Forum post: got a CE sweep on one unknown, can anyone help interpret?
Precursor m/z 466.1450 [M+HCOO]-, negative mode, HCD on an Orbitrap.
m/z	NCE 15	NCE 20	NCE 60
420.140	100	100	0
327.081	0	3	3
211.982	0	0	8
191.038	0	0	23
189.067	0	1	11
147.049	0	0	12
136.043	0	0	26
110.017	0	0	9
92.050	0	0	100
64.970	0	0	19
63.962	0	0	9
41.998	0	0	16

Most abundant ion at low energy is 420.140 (C20H23FN3O4S-); at high energy it is 92.050 (C6H6N-).
Question: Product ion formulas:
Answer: 420.140 C20H23FN3O4S-; 189.067 C10H9N2O2-; 136.043 C4H10NO2S-; 92.050 C6H6N-; 64.970 HO2S-; 41.998 CNO-
Question: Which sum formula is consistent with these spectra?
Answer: C20H24FN3O4S
Question: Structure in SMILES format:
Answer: CCN(CC)S(=O)(=O)c1cc(C(=O)NC(C)C(=O)Nc2ccccc2)ccc1F
